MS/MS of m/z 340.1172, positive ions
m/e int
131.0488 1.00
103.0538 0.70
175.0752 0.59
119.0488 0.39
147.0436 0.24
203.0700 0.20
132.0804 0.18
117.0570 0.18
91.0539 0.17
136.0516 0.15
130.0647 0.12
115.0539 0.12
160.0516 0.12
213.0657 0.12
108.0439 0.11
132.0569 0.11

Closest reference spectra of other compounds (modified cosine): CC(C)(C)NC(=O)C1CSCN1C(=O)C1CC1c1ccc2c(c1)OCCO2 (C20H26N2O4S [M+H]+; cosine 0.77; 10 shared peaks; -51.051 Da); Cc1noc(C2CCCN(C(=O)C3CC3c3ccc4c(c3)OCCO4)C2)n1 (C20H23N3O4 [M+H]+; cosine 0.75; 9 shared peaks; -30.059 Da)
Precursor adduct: [M+H]+
Theoretical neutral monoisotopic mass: 339.1107
Which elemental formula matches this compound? C19H17NO5
Interpreted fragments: 175.0752 C11H11O2+, 131.0488 C9H7O+, 103.0538 C8H7+
Are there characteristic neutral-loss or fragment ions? 91.0539 = benzyl/tropylium
Structural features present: carboxylic acid, amide, benzene ring
Structure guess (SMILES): O1CCOc2cc(C3CC3C(=O)Nc3ccc(C(=O)O)cc3)ccc21
Which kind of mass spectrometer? Orbitrap ID-X
Which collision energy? NCE 60%
